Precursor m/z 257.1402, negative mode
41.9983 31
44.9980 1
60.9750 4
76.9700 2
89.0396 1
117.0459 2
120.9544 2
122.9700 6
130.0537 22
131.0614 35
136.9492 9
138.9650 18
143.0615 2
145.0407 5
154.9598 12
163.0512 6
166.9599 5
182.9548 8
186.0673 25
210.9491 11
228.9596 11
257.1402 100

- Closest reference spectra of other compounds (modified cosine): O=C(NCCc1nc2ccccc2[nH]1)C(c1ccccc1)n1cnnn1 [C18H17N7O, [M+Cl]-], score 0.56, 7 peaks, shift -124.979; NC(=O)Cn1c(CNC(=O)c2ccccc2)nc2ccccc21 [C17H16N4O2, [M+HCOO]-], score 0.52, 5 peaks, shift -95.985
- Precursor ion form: [M-H]-
- Formula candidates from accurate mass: C14H26S2 (-0.5 ppm), C14H18N4O (-2.3 ppm), C6H20ClFN8 (-3.4 ppm), C7H15FN10 (+3.7 ppm); 6 CHNOPSFCl formulas within 5 ppm
- Predicted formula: C14H18N4O
- Precursor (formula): C14H17N4O-
- Structure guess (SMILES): O=C(NCCc1ccc2cn[nH]c2c1)N1CCCC1
- Instrument: Orbitrap ID-X, MSn scans merged into one pseudo-MS2
- CE: stepped or merged NCE 20/40/45/60
